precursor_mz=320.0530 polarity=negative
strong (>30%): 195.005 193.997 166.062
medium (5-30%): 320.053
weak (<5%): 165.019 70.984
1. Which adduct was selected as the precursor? [M-H]-
2. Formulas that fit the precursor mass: C14H15N3O2S2 (-0.9 ppm), C14H7N7O3 (-2.4 ppm), C22H11NS (-2.9 ppm), C16H16ClNO2S (+3.9 ppm), C9H13ClFN7OS (+8.7 ppm); 75 CHNOPSFCl formulas within 10 ppm
3. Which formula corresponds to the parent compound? C14H15N3O2S2
4. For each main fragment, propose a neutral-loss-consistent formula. 195.005 C8H7N2S2-; 193.997 C8H6N2S2-
5. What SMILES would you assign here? Cc1ccc(-c2csc(NC(=O)CN3CCCC3=O)n2)s1
6. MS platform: Bruker timsTOF Pro 2
7. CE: 40 eV
8. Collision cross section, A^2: 181.6
